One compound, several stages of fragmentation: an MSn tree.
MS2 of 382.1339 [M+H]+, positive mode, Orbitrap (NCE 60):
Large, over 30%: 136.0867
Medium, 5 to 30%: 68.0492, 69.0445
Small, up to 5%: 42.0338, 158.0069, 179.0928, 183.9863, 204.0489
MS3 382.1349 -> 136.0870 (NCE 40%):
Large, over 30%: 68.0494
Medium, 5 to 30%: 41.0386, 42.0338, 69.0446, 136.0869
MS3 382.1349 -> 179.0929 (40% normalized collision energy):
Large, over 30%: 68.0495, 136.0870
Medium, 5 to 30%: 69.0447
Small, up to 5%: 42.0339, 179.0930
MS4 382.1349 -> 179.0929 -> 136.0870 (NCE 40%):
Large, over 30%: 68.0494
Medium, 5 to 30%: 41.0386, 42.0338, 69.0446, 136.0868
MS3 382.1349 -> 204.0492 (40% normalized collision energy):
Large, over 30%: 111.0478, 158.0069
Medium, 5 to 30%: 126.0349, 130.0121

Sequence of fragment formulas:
C16H21FN5O3S+ -(C9H11FN2O3S)-> C7H10N3+
C16H21FN5O3S+ -(C8H10FNO2S)-> C8H11N4O+ -(CHNO)-> C7H10N3+
C16H21FN5O3S+ -(C8H10N4O)-> C8H11FNO2S+
FORMULA	C16H20FN5O3S
SMILES	CCS(=O)(=O)c1cc(F)ccc1NC(=O)NC1CCCn2nc(C)nc21
